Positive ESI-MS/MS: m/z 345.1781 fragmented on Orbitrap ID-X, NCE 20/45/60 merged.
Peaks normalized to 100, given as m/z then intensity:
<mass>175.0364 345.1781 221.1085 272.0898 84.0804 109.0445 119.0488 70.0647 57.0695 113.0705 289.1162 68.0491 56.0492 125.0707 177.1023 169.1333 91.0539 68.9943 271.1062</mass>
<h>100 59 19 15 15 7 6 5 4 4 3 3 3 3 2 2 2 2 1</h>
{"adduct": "[M+H]+", "neutral_mass": "344.1712", "formula": "C17H23F3N2O2", "fragments": "272.0898 C13H13F3NO2+; 175.0364 C8H6F3O+; 84.0804 C5H10N+", "diagnostic_ions": "70.0647 = pyrrolinium (proline/pyrrolidine immonium), 57.0695 = butyl cation", "name": "N-tert-butyl-1-{[4-(trifluoromethoxy)phenyl]methyl}pyrrolidine-3-carboxamide", "smiles": "CC(C)(C)NC(=O)C1CCN(Cc2ccc(OC(F)(F)F)cc2)C1"}
